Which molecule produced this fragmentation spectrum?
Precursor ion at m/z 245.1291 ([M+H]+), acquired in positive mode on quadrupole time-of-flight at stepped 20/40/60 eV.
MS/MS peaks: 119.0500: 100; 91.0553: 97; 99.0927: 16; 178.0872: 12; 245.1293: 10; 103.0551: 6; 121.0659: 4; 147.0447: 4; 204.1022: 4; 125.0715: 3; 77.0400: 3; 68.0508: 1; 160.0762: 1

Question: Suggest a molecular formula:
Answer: C14H16N2O2
Question: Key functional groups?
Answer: amide; nitrile; benzene ring
Question: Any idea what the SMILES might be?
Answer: CC(CC#N)N(C)C(=O)C1Cc2ccccc2O1
